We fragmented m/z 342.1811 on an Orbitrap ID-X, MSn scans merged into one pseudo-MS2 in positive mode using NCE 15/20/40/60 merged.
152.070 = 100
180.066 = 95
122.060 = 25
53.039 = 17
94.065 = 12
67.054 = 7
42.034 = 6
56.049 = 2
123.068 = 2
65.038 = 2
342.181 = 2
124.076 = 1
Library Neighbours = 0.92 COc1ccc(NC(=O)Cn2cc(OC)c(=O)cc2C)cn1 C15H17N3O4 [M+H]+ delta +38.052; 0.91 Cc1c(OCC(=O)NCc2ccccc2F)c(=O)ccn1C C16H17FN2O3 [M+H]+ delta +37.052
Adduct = [M+H]+
Neutral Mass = 341.1739
Formula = C19H23N3O3
Name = 1,2-dimethyl-3-(2-oxo-2-(4-phenylpiperazin-1-yl)ethoxy)pyridin-4(1H)-one
Smiles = Cc1c(OCC(=O)N2CCN(c3ccccc3)CC2)c(=O)ccn1C
